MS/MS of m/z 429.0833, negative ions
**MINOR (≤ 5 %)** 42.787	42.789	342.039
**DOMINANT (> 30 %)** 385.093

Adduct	[M-H]-
Formula	C17H17F3N4O4S
Groups	carboxylic acid, thiophene, pyrazole, pyrimidine, trifluoromethyl
Smiles	Cc1[nH]nc(C(F)(F)F)c1Cc1sc2c(c1C(=O)O)c(=O)n(C)c(=O)n2C(C)C
Instrument	Orbitrap ID-X
Collision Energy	15% (normalized)
